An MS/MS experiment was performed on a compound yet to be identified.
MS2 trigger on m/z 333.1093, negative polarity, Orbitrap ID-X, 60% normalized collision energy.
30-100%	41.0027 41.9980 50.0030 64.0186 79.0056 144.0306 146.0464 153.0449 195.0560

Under [M-H]-, neutral M equals 333.1093 + 1.0073 = 334.1166 Da.
Q: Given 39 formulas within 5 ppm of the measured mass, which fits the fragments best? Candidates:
C12H14F4N6O +0.2 ppm, 86%
C10H19N6O5P +3.4 ppm, 85%
C17H14N6O2 -3.7 ppm, 100%
C9H16ClFN10O -4.6 ppm, 92%
C10H19F4N4O2P -4.8 ppm, 86%
Going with C17H14N6O2 here - most fragments fit it, -3.7 ppm off, RDBE 14.
Explaining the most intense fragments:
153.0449 C10H5N2-, loss of C7H8N4O2
146.0464 C6H4N5-, loss of C11H9NO2
144.0306 C6H2N5-, loss of C11H11NO2
41.9980 CNO-, loss of C16H13N5O; cyanate
41.0027 C2HO-, loss of C15H12N6O
Answer: C17H14N6O2, n1nc2ccc(OC)nn2c1CNC(=O)c1ccc2ncccc2c1
